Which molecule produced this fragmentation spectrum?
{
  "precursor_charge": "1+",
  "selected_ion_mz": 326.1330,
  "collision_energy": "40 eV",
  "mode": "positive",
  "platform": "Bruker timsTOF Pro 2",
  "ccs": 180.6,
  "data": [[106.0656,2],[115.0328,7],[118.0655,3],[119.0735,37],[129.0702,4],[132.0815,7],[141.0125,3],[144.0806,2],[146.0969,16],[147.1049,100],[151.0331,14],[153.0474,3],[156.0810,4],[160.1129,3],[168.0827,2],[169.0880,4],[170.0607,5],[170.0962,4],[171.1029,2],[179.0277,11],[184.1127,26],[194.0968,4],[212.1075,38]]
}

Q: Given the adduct [M+H]+, what is the neutral mass? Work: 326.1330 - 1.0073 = 325.1257 Da.
Formula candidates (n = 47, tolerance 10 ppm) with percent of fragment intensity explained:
C15H20FN3O2S -0.9 ppm, 99%
C18H19N3OS +2.6 ppm, 100%
C16H21FNO3P +4.4 ppm, 99%
C15H17F2N3O3 +5.9 ppm, 98%
C11H16FN9S +7.3 ppm, 100%
C18H19N3OS and C11H16FN9S explain the fragments about equally well. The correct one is C18H19N3OS (+2.6 ppm, RDBE 11).
Fragments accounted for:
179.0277 C8H7N2OS+, loss of C10H13N
151.0331 C7H7N2S+, loss of C11H13NO
147.1049 C10H13N+, loss of C8H7N2OS
146.0969 C10H12N+, loss of C8H8N2OS
132.0815 C9H10N+, loss of C9H10N2OS
129.0702 C10H9+, loss of C8H11N3OS
119.0735 C8H9N+, loss of C10H11N2OS
Conclusion: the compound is c1ccc(NCc2cc(=O)n3c(C)csc3n2)c2c1CCCC2, formula C18H19N3OS.
